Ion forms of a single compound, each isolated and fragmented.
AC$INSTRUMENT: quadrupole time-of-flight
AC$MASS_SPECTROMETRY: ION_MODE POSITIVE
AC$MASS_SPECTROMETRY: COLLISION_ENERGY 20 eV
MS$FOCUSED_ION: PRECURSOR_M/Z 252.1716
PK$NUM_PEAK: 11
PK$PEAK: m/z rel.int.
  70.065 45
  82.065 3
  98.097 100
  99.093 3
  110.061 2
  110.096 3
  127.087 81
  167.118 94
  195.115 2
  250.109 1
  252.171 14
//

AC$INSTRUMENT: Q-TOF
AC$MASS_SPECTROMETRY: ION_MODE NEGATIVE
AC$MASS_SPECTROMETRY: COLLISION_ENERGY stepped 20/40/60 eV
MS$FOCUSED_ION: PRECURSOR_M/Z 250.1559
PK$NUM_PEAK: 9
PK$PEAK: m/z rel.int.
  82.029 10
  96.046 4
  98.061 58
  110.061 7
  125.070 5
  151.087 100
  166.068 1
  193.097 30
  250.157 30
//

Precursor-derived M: 251.1643 from 252.1716 as [M+H]+; 251.1632 from 250.1559 as [M-H]-.
- What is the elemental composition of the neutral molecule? C13H21N3O2
- Fragment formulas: from the [M+H]+ precursor, 167.118 C9H15N2O+; 127.087 C6H11N2O+; 99.093 C5H11N2+; 98.097 C6H12N+; 70.065 C4H8N+
- Can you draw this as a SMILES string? O=C(CN(CC(=O)NC1CC1)C1CC1)NC1CC1
